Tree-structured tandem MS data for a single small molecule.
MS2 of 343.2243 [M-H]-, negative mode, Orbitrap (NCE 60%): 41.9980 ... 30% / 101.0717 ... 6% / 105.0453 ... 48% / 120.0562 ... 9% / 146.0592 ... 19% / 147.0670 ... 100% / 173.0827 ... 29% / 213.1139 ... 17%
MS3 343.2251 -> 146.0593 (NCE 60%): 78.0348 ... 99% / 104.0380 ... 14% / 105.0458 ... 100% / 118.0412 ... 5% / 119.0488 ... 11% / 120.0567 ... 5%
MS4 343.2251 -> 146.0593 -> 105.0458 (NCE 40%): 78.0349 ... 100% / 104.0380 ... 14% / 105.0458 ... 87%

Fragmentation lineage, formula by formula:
C18H27N6O- -(C11H21N2O)-> C7H6N4- -(CHN2)-> C6H5N2-
Q: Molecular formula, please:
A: C18H28N6O
Q: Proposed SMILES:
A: CCN(CC)CC(=O)NCC1CC(Nc2ncnc3cc(C)[nH]c23)C1
